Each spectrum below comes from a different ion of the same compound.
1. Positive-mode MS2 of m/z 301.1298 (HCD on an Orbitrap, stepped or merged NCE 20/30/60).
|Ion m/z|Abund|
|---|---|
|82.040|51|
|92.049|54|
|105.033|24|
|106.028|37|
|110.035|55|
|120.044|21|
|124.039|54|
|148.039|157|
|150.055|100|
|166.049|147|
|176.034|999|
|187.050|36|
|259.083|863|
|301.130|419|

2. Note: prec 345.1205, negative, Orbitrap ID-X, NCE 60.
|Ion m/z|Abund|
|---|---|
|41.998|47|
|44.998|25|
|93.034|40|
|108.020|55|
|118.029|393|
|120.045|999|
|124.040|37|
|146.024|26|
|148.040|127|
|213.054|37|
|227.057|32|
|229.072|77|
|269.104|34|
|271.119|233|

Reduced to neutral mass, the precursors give 300.1225 from 301.1298 as [M+H]+; 300.1223 from 345.1205 as [M+HCOO]-.
Formula	C15H16N4O3
Fragments	from the [M+H]+ precursor, 259.083 C12H11N4O3+; 176.034 C9H6NO3+; 150.055 C8H8NO2+; 148.039 C8H6NO2+; 110.035 C4H4N3O+
Smiles	CC(C)n1cc(NC(=O)c2ccc3c(c2)NC(=O)CO3)cn1
